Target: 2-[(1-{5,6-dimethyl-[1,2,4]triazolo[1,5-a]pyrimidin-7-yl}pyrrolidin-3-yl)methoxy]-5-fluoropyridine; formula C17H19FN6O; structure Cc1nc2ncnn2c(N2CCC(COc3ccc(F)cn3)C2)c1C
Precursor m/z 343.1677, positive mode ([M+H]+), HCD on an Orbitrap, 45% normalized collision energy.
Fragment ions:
strong (>30%): 176.0929 230.1401 180.0818 67.0540
medium (5-30%): 114.0347 343.1672 164.0929 109.0507
